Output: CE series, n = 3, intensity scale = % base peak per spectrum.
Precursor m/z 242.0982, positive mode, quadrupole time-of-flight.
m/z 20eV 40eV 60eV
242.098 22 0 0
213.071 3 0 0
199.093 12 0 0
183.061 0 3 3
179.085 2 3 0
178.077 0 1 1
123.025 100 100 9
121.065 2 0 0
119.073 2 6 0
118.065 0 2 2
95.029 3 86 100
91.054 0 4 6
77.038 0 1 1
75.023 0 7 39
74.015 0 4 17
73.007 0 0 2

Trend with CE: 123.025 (C7H4FO+) dominant early, 95.029 (C6H4F+) dominant late.
Fragmented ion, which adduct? [M+H-CH3OH]+. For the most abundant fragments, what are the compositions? 123.025 C7H4FO+; 95.029 C6H4F+; 75.023 C6H3+; 74.015 C6H2+. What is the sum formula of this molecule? C16H16FNO2. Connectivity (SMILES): COCc1cccc(CNC(=O)c2ccc(F)cc2)c1.
